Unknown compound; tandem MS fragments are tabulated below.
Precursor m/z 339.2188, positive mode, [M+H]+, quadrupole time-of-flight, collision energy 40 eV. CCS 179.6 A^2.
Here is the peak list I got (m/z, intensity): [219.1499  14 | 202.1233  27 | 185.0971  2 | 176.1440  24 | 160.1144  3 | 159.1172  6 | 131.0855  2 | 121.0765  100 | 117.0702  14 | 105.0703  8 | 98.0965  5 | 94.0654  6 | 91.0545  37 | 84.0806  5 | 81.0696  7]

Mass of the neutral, [M+H]+ basis: 339.2188 - 1.0073 = 338.2115 Da
At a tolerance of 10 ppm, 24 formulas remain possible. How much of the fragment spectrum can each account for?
C17H27FN4O2 -0.8 ppm, 93%
C18H31N2O2P -2.3 ppm, 93%
C20H26N4O +2.5 ppm, 94%
C17H30N4OS -7.4 ppm, 93%
Result: C20H26N4O (+2.5 ppm, RDBE 10). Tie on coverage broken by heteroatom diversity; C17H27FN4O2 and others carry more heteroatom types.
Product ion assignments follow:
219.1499 C13H19N2O+, loss of C7H8N2
202.1233 C13H16NO+, loss of C7H11N3
176.1440 C12H18N+, loss of C8H9N3O
159.1172 C12H15+, loss of C8H12N4O
121.0765 C7H9N2+, loss of C13H18N2O
117.0702 C9H9+, loss of C11H18N4O
105.0703 C8H9+, loss of C12H18N4O
91.0545 C7H7+, loss of C13H20N4O
81.0696 C6H9+, loss of C14H18N4O
Explained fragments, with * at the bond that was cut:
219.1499 *NC(=O)N1CCCC(C)(c2ccccc2)C1
202.1233 *C(=O)N1CCCC(C)(c2ccccc2)C1
176.1440 *N1CCCC(C)(c2ccccc2)C1
159.1172 *CCCC(C)(C*)c1ccccc1
The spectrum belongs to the C20H26N4O compound CC1(c2ccccc2)CCCN(C(=O)NC2CCCc3cn[nH]c32)C1.
